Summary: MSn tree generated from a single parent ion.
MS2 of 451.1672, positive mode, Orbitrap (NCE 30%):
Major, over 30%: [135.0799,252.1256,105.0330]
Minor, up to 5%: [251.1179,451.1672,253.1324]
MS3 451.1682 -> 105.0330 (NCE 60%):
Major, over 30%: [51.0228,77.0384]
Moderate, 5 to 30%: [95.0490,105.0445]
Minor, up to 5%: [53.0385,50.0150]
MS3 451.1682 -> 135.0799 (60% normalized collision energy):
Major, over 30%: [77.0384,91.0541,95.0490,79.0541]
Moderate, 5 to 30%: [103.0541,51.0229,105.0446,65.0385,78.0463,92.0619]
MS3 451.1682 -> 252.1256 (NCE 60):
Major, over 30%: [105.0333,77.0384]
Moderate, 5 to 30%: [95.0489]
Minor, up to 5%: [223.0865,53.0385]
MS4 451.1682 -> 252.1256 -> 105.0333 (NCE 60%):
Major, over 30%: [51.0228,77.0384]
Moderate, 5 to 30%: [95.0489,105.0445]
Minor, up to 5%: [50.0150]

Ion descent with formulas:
C25H27N2O4S+ -(C18H22N2O3S)-> C7H5O+
C25H27N2O4S+ -(C16H16N2O3S)-> C9H11O+
1. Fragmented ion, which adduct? [M+H]+
2. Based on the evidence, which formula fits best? C25H26N2O4S
3. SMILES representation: COc1ccc(CCS(=O)(=O)Nc2ccc3c(c2)N(C(=O)c2ccccc2)CCC3)cc1
